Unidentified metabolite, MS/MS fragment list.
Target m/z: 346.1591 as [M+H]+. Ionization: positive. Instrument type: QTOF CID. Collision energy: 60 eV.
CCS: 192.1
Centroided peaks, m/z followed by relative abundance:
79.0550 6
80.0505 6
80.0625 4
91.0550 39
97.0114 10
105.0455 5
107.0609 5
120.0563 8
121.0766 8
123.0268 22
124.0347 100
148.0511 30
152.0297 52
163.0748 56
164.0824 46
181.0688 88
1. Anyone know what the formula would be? C18H23N3O2S
2. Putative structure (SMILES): CCCc1sc(C(=O)N2CCc3nn(C)c(=O)cc3C2)cc1CC
